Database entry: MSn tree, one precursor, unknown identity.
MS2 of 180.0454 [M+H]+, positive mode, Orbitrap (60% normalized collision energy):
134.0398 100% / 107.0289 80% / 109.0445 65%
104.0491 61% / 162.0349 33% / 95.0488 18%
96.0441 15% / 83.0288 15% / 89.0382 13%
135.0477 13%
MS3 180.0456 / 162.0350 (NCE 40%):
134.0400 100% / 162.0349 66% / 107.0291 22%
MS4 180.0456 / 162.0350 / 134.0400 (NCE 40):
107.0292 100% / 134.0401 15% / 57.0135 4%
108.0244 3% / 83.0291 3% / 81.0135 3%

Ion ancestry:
C9H7FNO2+, minus H2O gives C9H5FNO+, minus CO gives C8H5FN+
Question: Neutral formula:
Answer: C9H6FNO2
Question: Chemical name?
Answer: 4-FLUORO-1H-INDOLE-3-CARBOXYLIC ACID
Question: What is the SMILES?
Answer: c12c(F)cccc1[nH]cc2C(=O)O
